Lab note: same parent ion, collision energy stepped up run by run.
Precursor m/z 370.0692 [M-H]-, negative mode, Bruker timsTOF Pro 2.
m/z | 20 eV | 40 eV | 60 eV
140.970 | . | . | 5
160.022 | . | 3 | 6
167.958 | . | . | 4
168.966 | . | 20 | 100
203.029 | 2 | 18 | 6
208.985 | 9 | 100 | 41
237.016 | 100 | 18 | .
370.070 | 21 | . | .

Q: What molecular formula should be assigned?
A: C18H17N3O2S2
Q: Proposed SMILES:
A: Cc1cccc(NC(=O)Cc2nc3sc4c(c3c(=O)[nH]2)CCCS4)c1
